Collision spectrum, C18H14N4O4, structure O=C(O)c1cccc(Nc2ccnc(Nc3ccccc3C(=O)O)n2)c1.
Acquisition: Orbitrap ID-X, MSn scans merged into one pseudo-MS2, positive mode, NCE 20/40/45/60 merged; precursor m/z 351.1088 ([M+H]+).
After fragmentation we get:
172.039  117; 189.066  124
259.098  224; 287.093  597
305.103  387; 315.088  88
333.098  213; 351.108  999
